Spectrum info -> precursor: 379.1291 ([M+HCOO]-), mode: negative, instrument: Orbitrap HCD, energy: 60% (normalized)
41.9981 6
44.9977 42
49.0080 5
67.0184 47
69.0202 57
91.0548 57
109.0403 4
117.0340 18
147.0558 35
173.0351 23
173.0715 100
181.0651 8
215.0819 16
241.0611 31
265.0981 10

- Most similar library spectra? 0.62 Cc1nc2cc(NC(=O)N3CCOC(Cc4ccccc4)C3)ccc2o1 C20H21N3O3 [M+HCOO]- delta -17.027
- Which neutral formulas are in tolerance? C14H19N6O2P (+0.6 ppm), C10H24FN2O7P (+1.1 ppm), C13H15FN8O2 (+2.1 ppm), C20H18N2O3 (-2.5 ppm), C18H17F3N2O (+4.8 ppm); 32 CHNOPSFCl formulas within 5 ppm
- Molecular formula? C20H18N2O3
- Precursor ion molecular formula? C21H19N2O5-
- Peak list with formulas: 173.0715 C10H9N2O-, 91.0548 C7H7-, 67.0184 C4H3O-
